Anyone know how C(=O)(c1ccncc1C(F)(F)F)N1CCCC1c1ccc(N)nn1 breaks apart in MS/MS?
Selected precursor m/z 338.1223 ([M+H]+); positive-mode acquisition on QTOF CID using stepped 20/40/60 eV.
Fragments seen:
HIGH (30-100%): 338.123	148.088	133.064. MID (5-30%): 146.072	131.061	146.022	121.076. LOW (0-5%): 174.017	104.050	94.065	77.039.
